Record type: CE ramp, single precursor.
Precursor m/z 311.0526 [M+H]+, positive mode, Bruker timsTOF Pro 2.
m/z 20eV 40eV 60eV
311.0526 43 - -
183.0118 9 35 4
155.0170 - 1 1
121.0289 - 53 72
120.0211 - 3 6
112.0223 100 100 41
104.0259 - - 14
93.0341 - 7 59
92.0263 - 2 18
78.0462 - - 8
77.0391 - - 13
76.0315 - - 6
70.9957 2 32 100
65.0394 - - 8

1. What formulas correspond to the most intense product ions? 183.0118 C8H7O3S+, 112.0223 C5H6NS+, 104.0259 C7H4O+, 77.0391 C6H5+
2. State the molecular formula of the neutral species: C13H14N2O3S2
3. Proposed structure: Cc1nc(CNC(=O)c2ccc(S(C)(=O)=O)cc2)cs1
